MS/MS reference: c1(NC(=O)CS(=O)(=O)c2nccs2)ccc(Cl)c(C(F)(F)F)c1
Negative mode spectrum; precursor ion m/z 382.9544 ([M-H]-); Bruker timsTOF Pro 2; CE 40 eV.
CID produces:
{"m_z": [187.948, 193.999, 83.991, 98.007, 123.986, 218.994, 65.998, 276.983, 161.969], "h": [100, 34, 17, 7, 6, 5, 4, 4, 3], "ion": ["C5H2NO3S2-", "C7H4ClF3N-", "C3H2NS-", "", "", "", "", "", "C4H4NO2S2-"]}
CCS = 175.3
